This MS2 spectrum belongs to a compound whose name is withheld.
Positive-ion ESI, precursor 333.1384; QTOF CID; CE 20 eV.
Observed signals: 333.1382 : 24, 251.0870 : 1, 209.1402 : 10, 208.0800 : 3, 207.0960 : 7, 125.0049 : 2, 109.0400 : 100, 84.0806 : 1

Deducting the [M+H]+ adduct from the precursor gives 333.1384 - 1.0073 = 332.1311 Da.
Searched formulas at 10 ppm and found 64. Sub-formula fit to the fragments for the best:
C9H20N10S2 -0.8 ppm, 100%
C16H20N4O2S +1.3 ppm, 100%
C12H20N4O7 -6.2 ppm, 100%
Equal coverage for C16H20N4O2S and C9H20N10S2 in the MS/MS; the formula we report is C16H20N4O2S (+1.3 ppm, RDBE 9).
Diagnostic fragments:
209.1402 C10H17N4O+, loss of C6H4OS
208.0800 C11H14NOS+, loss of C5H7N3O
207.0960 C11H15N2S+, loss of C5H6N2O2
109.0400 C5H5N2O+, loss of C11H16N2OS
Match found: C16H20N4O2S / Cn1cc(C(=O)NC2CCN(C(=O)Cc3cccs3)CC2)cn1
